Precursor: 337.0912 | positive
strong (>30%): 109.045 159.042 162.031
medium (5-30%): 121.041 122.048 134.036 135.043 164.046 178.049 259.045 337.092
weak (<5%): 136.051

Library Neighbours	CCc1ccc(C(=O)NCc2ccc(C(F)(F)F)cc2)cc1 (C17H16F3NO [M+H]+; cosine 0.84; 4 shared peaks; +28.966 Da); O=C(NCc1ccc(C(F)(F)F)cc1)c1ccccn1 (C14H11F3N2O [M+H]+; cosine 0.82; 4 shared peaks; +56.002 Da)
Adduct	[M+H]+
Candidate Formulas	C11H17ClN4O6 (+0.8 ppm), C15H11F3N4O2 (+1.5 ppm), C19H19Cl2F (-2.6 ppm), C12H15F3N4O2S (-8.5 ppm); 100 CHNOPSFCl formulas within 10 ppm
Formula	C15H11F3N4O2
Fragments	259.045 C9H6F3N4O2+, 164.046 C7H6N3O2+, 162.031 C7H4N3O2+, 159.042 C8H6F3+
Smiles	O=C(NC(c1ccccc1)C(F)(F)F)c1ccc2n[nH]c(=O)n2c1
Instrument	Bruker timsTOF Pro 2
Collision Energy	40 eV
Ccs	181.8
